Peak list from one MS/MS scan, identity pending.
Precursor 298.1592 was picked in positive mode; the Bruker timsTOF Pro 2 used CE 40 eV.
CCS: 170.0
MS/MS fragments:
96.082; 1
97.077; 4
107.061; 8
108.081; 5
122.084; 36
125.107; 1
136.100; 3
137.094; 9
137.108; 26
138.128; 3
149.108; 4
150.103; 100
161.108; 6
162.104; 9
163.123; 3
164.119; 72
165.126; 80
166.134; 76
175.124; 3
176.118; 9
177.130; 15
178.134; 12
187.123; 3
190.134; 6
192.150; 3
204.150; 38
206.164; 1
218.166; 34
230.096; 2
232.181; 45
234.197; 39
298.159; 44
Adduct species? [M+H]+. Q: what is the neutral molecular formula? C14H23N3O2S. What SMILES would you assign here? CCc1cc(N2CCC(C)(C)S(=O)(=O)CC2)nc(C)n1.
